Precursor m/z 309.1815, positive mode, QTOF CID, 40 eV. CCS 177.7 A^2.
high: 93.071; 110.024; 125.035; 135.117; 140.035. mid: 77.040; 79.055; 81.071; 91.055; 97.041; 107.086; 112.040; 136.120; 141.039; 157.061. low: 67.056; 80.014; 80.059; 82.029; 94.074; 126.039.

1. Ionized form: [M+H]+
2. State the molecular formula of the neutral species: C16H24N2O4
3. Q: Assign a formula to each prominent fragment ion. 140.035 C6H6NO3+, 135.117 C10H15+, 125.035 C5H5N2O2+
4. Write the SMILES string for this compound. COC(=O)c1ncoc1CNC(=O)CCCC1CCCCC1
5. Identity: methyl 5-[(4-cyclohexylbutanamido)methyl]-1,3-oxazole-4-carboxylate
